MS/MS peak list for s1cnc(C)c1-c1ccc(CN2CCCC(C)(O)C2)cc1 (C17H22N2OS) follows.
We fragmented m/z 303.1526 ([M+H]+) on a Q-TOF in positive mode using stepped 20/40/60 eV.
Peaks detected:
<Mz>115.055 117.071 128.063 161.043 188.054 285.143 303.153</Mz>
<h>20 34 106 59 1000 55 192</h>
<label>"C9H7+" "C9H9+" "C10H8+" "" "C11H10NS+" "C17H21N2S+" "C17H23N2OS+"</label>
CCS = 177.8
